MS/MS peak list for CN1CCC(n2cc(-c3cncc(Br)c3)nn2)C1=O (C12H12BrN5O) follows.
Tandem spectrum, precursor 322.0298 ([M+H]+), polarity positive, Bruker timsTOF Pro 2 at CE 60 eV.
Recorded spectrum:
-----
195.9634 (I=943)
169.9606 (I=79)
144.0801 (I=56)
144.0680 (I=153)
143.0623 (I=70)
127.0281 (I=44)
117.0456 (I=999)
109.0756 (I=52)
99.0689 (I=70)
98.0601 (I=778) (C5H8NO+)
90.0345 (I=339)
-----
